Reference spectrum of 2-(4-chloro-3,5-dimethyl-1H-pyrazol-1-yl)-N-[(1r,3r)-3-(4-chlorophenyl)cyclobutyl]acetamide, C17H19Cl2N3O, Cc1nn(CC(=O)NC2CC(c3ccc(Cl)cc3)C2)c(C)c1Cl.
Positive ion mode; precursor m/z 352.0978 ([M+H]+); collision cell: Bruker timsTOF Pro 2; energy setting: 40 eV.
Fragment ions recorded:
MZ = [115.055,116.027,125.016,127.055,128.062,129.070,130.078,137.016,143.038,150.024,163.032,165.047]
intensity = [83,25,292,55,130,605,1000,35,587,32,23,372]
Ion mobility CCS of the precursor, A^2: 194.2
